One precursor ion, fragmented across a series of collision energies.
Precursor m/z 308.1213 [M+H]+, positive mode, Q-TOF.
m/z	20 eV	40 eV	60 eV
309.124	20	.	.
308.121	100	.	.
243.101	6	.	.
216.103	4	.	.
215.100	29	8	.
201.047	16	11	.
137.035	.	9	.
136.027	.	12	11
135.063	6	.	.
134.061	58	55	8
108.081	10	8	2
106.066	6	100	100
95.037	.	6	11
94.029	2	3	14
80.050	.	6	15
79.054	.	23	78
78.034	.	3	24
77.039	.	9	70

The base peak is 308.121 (C15H16F2N3O2+) when the collision energy is low and 106.066 (C7H8N+) when it is high.
- What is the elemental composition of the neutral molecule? C15H15F2N3O2
- Can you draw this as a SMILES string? O=C(Nc1cccnc1OCC(F)F)c1cccn1C1CC1
